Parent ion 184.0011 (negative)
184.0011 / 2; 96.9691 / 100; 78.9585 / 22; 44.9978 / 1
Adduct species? [M-H]-
State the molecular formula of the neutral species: C3H8NO6P
Class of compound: Organic acids and derivatives > Carboxylic acids and derivatives > Amino acids, peptides, and analogues
Known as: dl-O-Phosphoserine
Please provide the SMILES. NC(COP(=O)(O)O)C(=O)O
Organisms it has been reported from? Escherichia coli, Homo sapiens and 2 more
Instrument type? Orbitrap ID-X
Which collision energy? NCE 20
